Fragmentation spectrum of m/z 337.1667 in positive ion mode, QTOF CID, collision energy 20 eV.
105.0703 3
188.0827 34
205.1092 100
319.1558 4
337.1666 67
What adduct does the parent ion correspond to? [M+H]+. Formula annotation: C19H20N4O2. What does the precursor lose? H2O (water) to 319.1558. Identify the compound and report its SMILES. COc1ccc(-c2nc(CNC(=O)Cc3ccc(C)cc3)n[nH]2)cc1. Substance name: N-{[5-(4-methoxyphenyl)-1H-1,2,4-triazol-3-yl]methyl}-2-(4-methylphenyl)acetamide.
